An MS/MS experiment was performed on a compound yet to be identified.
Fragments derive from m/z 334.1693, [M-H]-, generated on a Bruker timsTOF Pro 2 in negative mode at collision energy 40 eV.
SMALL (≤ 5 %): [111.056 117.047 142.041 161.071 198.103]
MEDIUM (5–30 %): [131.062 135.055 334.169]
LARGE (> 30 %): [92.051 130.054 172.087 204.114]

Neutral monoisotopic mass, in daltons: 335.1746
Which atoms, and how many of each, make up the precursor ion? C19H20N5O-
Fragment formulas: 204.114 C11H14N3O-, 172.087 C10H10N3-, 130.054 C8H6N2-
What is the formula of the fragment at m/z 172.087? C10H10N3-
From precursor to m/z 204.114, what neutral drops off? C8H6N2
Formula: C19H21N5O
In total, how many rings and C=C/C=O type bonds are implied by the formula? 12
Detected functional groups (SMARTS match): amide; tertiary amine; benzene ring; pyridine; piperazine; imidazole
Structure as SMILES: Cc1cncc(C(=O)N2CCN(Cc3nc4ccccc4[nH]3)CC2)c1
Exam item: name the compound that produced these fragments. 2-{[4-(5-methylpyridine-3-carbonyl)piperazin-1-yl]methyl}-1H-1,3-benzodiazole
